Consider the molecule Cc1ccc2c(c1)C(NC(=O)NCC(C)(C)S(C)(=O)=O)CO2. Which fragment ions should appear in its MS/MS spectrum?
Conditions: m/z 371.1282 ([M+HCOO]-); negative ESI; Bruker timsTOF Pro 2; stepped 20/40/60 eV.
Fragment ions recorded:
<Mz>63.963 78.986 107.050 148.077 282.117 325.123</Mz>
<rel_int>9.3 43.6 25.6 58.4 39.3 100.0</rel_int>
